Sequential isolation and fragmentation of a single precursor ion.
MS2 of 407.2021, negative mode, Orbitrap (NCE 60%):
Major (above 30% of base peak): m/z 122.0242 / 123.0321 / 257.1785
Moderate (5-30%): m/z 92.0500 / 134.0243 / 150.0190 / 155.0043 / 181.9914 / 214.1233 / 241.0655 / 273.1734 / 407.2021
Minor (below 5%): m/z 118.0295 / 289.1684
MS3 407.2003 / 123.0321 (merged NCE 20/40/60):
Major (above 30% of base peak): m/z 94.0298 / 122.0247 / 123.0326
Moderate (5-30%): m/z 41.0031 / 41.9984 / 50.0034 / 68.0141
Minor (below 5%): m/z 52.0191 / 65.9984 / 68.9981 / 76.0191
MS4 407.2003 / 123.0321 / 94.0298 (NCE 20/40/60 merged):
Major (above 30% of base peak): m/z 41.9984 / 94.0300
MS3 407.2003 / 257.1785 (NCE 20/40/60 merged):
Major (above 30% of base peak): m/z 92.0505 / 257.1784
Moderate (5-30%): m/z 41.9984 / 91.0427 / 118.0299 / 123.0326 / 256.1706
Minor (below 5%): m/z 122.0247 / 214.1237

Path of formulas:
C21H31N2O4S-, minus C4H8NO3S gives C17H23NO-
Adduct: [M-H]-
Formula: C21H32N2O4S
Smiles: CCCCC1CCC(C(=O)Nc2ccc(S(=O)(=O)N3CCOCC3)cc2)CC1
